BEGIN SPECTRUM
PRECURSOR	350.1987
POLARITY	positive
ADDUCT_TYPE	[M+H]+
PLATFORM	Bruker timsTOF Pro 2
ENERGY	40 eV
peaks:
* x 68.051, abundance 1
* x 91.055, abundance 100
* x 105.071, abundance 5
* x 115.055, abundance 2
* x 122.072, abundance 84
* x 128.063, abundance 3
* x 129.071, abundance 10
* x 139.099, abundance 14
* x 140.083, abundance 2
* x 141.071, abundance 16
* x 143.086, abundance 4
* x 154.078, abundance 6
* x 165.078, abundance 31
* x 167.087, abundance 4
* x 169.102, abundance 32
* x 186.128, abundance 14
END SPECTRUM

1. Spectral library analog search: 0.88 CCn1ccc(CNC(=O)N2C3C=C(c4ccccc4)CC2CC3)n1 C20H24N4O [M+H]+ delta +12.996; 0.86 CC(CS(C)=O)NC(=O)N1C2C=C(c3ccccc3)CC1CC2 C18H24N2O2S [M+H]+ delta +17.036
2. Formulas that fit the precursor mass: C20H23N5O (+3.3 ppm), C12H27N7O3S (+5.2 ppm), C15H23F4N5 (+7.1 ppm), C9H25F2N7O5 (+8.3 ppm); 27 CHNOPSFCl formulas within 10 ppm
3. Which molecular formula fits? C20H23N5O
4. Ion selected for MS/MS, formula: C20H24N5O+
5. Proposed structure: O=C(NCc1nc(C2CC2)n[nH]1)N1C2C=C(c3ccccc3)CC1CC2
